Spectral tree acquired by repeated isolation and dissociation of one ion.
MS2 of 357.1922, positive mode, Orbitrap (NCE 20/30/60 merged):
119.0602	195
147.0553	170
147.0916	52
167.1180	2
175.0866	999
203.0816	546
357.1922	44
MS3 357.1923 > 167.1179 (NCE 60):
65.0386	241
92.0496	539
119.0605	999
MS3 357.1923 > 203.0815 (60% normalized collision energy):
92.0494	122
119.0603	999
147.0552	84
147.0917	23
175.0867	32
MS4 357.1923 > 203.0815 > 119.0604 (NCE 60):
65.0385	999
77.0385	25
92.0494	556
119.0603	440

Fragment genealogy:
C19H25N4O3+ -(C10H10N2O2)-> C9H15N2O+
C19H25N4O3+ -(C8H14N2O)-> C11H11N2O2+ -(C4H4O2)-> C7H7N2+
Adduct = [M+H]+
Formula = C19H24N4O3
Smiles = C(C(=O)N1CCCC2C(=O)N(C)CC21)n1c(=O)n(CC)c2ccccc21
